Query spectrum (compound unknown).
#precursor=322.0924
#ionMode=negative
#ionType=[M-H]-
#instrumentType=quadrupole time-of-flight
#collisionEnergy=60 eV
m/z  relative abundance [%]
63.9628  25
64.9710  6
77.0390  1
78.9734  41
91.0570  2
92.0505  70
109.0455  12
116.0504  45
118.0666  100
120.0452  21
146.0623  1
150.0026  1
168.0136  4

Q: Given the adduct [M-H]-, what is the neutral mass? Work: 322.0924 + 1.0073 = 323.0997 Da.
Against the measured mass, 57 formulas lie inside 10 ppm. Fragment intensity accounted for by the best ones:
C16H18FNO3S +1.7 ppm, 100%
C13H19F2NO4S -1.9 ppm, 100%
C10H19FN5O2PS +4.8 ppm, 100%
C9H15F2N7O2S +6.4 ppm, 100%
Candidates C16H18FNO3S and C13H19F2NO4S share identical fragment coverage; final call C16H18FNO3S (+1.7 ppm, RDBE 8).
Fragment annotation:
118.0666 C8H8N-, loss of C8H9FO3S
116.0504 C8H6N-, loss of C8H11FO3S
109.0455 C7H6F-, loss of C9H11NO3S
78.9734 HNO2S-, loss of C16H16FO
64.9710 HO2S-, loss of C16H16FNO
63.9628 O2S-, loss of C16H17FNO
Bond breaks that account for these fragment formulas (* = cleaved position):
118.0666 *NC(*)Cc1ccccc1
116.0504 *NC(*)Cc1ccccc1
109.0455 *Cc1ccccc1F
78.9734 *NS(*)(=O)=O
Formula C16H18FNO3S - structure O=S(=O)(Cc1ccccc1F)NC(CO)Cc1ccccc1.
